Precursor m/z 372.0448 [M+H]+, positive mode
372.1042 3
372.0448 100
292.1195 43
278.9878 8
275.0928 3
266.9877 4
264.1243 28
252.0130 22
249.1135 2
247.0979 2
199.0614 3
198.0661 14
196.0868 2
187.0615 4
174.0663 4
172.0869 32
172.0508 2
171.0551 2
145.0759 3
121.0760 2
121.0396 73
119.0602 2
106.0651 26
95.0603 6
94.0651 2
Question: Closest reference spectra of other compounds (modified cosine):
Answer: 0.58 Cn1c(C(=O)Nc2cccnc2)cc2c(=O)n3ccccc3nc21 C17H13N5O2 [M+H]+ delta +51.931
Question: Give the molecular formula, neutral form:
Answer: C16H14BrN5O
Question: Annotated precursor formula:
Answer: C16H15BrN5O+
Question: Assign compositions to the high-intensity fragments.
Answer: 292.1195 C16H14N5O+, 278.9878 C10H8BrN4O+, 264.1243 C15H14N5+, 198.0661 C11H8N3O+, 106.0651 C7H8N+
Question: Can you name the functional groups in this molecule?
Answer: pyridine, aryl bromide
Question: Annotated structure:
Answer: O=c1c(Br)c(NCCc2ccccn2)cnn1-c1ccccn1
Question: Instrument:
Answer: Orbitrap ID-X
Question: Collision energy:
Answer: NCE 20
